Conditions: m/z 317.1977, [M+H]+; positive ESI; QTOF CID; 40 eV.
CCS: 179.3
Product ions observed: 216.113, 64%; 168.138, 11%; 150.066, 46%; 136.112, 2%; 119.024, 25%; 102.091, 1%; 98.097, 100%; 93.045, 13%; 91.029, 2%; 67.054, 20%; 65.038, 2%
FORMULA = C17H24N4O2
SMILES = COC1CCN(C2CCCC2N(C)C(=O)c2ccc(C#N)[nH]2)C1
